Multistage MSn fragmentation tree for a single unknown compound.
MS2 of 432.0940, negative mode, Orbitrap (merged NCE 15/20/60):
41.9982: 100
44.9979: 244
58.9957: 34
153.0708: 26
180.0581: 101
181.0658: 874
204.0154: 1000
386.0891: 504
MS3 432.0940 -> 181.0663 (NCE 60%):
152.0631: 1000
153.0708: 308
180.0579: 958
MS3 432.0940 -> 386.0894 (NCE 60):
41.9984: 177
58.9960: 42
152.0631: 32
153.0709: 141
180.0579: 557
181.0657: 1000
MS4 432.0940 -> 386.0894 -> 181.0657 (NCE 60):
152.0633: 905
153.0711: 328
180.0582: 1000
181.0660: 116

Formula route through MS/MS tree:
C21H22NO5S2- -(C8H13NO4S2)-> C13H9O-
C21H22NO5S2- -(CH2O2)-> C20H20NO3S2- -(C7H11NO2S2)-> C13H9O-
What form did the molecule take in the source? [M+HCOO]-. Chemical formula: C20H21NO3S2. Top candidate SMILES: O=C(NCC1(O)CSCCSC1)C1c2ccccc2Oc2ccccc21.
